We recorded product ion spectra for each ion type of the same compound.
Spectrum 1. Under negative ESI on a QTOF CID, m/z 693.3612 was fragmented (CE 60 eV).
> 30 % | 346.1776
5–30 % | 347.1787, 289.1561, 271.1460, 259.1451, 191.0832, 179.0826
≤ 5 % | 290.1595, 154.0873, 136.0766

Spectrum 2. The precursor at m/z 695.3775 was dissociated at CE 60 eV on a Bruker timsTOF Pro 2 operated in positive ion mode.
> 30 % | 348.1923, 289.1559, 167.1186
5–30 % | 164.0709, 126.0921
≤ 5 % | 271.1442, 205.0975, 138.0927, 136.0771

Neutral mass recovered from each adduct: 347.1842 from 693.3612 as [2M-H]-, 347.1851 from 695.3775 as [2M+H]+.
1. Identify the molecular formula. C18H25N3O4
2. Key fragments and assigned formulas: from the [2M-H]- precursor, 346.1776 C18H24N3O4-; 289.1561 C16H21N2O3-; 271.1460 C16H19N2O2-; 259.1451 C15H19N2O2-; 179.0826 C9H11N2O2-
3. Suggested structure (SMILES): CNC(=O)C12CCOCC1CN(C(=O)c1cc(O)nc(C(C)C)c1)C2
